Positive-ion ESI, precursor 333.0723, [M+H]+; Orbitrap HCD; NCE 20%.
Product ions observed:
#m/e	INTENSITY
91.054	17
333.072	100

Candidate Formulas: C11H9ClN10O (+0.3 ppm), C10H9N10O2P (+0.8 ppm), C16H16N2O2S2 (-0.9 ppm), C24H12S (-2.9 ppm), C9H19ClFN4O2PS (+3.4 ppm); 48 CHNOPSFCl formulas within 5 ppm
Formula: C16H16N2O2S2
Fragments: 91.054 C7H7+
Smiles: CN(Cc1ccccc1)c1nc2c(S(C)(=O)=O)cccc2s1
